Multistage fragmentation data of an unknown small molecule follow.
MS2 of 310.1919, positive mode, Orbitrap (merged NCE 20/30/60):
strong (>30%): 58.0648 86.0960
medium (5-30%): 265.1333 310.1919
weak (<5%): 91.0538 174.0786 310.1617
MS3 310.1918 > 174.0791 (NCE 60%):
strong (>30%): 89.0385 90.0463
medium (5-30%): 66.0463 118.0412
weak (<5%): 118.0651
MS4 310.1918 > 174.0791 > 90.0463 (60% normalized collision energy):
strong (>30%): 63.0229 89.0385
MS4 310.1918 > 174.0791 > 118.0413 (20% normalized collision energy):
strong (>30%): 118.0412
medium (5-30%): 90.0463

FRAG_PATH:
C19H24N3O+ -(C9H14N)-> C10H10N2O+ -(C3H4N2O)-> C7H6+
C19H24N3O+ -(C9H14N)-> C10H10N2O+ -(C2H4N2)-> C8H6O+
Question: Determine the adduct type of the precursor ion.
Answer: [M+H]+
Question: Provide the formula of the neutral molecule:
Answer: C19H23N3O
Question: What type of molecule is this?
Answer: Organoheterocyclic compounds > Benzopyrazoles > Indazoles
Question: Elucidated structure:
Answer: CN(C)CCCOc1nn(Cc2ccccc2)c2ccccc12
Question: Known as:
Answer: Benzydamine
